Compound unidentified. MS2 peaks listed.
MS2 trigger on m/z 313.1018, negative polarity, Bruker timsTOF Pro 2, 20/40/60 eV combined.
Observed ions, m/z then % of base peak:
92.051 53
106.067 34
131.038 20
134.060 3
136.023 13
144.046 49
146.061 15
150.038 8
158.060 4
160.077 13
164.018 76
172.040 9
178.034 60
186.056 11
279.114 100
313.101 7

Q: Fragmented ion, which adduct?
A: [M-H]-
Q: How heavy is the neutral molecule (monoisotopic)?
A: 314.1089
Q: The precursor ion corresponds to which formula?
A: C17H17N2O2S-
Q: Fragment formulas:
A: 178.034 C9H8NOS-, 164.018 C8H6NOS-, 92.051 C6H6N-
Q: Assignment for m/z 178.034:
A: C9H8NOS-
Q: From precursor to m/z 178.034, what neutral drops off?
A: C8H9NO
Q: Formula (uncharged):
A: C17H18N2O2S
Q: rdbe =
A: 10
Q: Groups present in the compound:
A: amide; thioether; benzene ring
Q: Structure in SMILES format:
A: Cc1ccc(NC(=O)CSCC(=O)Nc2ccccc2)cc1
